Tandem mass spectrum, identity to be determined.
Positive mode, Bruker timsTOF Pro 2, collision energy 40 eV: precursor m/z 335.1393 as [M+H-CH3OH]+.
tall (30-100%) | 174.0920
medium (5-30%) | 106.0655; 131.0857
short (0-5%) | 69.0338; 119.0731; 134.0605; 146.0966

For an [M+H-CH3OH]+ ion, the uncharged species has mass 335.1393 + 31.0189 = 366.1582 Da.
Against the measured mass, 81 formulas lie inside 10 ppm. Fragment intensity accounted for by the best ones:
C21H22N2O4 +0.8 ppm, 100%
C14H22N8O2S -1.1 ppm, 100%
C11H20F2N8O4 +1.9 ppm, 100%
C18H23FN2O5 -2.4 ppm, 100%
C16H23ClN6O2 +3.1 ppm, 100%
Equal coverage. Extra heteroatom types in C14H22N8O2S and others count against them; C21H22N2O4 stands (+0.8 ppm, RDBE 12).
Assigned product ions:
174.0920 C11H12NO+, loss of C9H7NO2
131.0857 C10H11+, loss of C10H8N2O3
106.0655 C7H8N+, loss of C13H11NO3
Structure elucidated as C1(=O)CCCN1c1ccc(CC(=O)Nc2cccc(C)c2C(=O)OC)cc1; its formula is C21H22N2O4.
